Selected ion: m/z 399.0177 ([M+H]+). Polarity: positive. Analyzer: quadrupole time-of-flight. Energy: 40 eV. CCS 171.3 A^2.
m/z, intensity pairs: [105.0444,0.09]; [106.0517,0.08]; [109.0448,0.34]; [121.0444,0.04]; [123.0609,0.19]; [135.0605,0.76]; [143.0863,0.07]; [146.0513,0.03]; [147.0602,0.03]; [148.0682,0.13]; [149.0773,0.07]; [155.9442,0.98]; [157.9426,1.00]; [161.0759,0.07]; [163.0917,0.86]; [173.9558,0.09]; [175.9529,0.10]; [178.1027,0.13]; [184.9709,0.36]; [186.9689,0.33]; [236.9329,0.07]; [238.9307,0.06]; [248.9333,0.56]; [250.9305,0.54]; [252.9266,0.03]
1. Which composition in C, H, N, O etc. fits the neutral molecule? C16H16BrFN2O2S
2. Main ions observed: 163.0917 C11H12F+, 155.9442 C5H3BrN+, 135.0605 C9H8F+
3. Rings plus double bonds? 9
4. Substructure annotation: sulfonamide, benzene ring, pyridine, pyrrolidine, aryl fluoride, aryl bromide
5. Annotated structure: CC1(c2ccc(F)cc2)CCN(S(=O)(=O)c2ncccc2Br)C1
6. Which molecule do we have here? 3-bromo-2-{[3-(4-fluorophenyl)-3-methylpyrrolidin-1-yl]sulfonyl}pyridine
